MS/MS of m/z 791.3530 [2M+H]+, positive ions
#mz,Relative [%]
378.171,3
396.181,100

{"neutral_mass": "395.1733", "formula": "C23H25NO5", "fragments": "396.181 C23H26NO5+, 378.171 C23H24NO4+", "smiles": "COc1cc2c(cc1OC)C(CC(=O)O)N(C(=O)c1ccc3c(c1)CCC3)CC2", "name": "2-[2-(2,3-dihydro-1H-indene-5-carbonyl)-6,7-dimethoxy-1,2,3,4-tetrahydroisoquinolin-1-yl]acetic acid", "instrument": "Bruker timsTOF Pro 2", "collision_energy": "20 eV", "ccs": "289.6"}
